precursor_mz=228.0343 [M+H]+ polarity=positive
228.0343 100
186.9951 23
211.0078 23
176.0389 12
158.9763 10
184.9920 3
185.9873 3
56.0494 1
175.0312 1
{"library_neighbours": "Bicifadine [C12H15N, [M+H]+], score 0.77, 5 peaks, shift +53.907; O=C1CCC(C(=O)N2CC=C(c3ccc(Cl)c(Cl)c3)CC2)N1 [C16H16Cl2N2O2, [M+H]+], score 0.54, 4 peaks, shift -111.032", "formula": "C11H11Cl2N", "fragments": "211.0078 C11H9Cl2+; 186.9951 C8H7Cl2N+; 176.0389 C11H9Cl+", "rdbe": "6", "class": "Piperidines / Phenylpiperidines", "smiles": "Clc1ccc(C23CNCC2C3)cc1Cl", "name": "Amitifadine", "instrument": "Orbitrap ID-X", "collision_energy": "20% (normalized)"}
